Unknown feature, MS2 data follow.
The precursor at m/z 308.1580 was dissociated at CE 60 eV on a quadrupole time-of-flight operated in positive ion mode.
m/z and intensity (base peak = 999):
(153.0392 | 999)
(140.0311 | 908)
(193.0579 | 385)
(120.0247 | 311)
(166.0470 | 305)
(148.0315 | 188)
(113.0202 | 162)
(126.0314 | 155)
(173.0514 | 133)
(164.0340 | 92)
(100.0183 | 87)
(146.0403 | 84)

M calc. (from [M+H]+): 308.1580 - 1.0073 = 307.1507 Da
Only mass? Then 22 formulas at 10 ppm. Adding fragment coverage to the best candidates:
C11H25N5OS2 +2.2 ppm, 68%
C16H19F2N3O +3.6 ppm, 94%
C10H21N5O6 +5.0 ppm, 72%
C9H16F3N9 +8.6 ppm, 68%
The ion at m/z 146.0403 discriminates the candidates: C16H19F2N3O gives C9H5FN+, while C10H21N5O6 offers no subformula.
Top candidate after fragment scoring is C16H19F2N3O at +3.6 ppm with RDBE 8.
Interpreting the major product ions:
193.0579 C10H7F2N2+, loss of C6H13NO
173.0514 C10H6FN2+, loss of C6H14FNO
146.0403 C9H5FN+, loss of C7H15FN2O
113.0202 C6H3F2+, loss of C10H17N3O
Structure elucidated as OCC1CCCN(Cc2ccn(-c3c(F)cccc3F)n2)C1; its formula is C16H19F2N3O.
